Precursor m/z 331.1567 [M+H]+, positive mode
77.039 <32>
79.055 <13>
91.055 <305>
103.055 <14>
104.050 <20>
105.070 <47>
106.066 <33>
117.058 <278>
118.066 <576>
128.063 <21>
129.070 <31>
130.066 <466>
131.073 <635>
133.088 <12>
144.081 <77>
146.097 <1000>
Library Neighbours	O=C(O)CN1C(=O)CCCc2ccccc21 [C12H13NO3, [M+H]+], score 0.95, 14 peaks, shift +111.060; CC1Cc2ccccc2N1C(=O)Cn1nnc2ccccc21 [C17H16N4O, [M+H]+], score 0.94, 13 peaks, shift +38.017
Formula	C20H18N4O
Smiles	N#CCn1c(CN2CCCc3ccccc32)nc2ccccc2c1=O
Instrument	Bruker timsTOF Pro 2
Collision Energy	60 eV
Ccs	180.9
